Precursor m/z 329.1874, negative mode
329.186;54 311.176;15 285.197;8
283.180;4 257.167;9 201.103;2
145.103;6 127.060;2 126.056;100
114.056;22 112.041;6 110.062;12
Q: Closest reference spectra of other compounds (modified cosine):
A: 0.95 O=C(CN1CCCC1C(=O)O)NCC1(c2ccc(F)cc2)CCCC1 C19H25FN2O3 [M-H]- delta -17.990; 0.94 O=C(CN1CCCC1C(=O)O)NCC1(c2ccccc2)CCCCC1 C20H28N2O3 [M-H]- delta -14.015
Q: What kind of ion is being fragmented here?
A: [M-H]-
Q: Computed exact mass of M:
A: 330.1943
Q: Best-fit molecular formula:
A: C19H26N2O3
Q: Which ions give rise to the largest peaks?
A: 311.176 C19H23N2O2-; 257.167 C16H21N2O-; 126.056 C6H8NO2-; 114.056 C5H8NO2-; 110.062 C6H8NO-
Q: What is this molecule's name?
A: 1-({[(1-phenylcyclopentyl)methyl]carbamoyl}methyl)pyrrolidine-2-carboxylic acid
Q: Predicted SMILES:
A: O=C(CN1CCCC1C(=O)O)NCC1(c2ccccc2)CCCC1
Q: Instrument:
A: Bruker timsTOF Pro 2
Q: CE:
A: 40 eV
Q: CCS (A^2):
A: 182.2
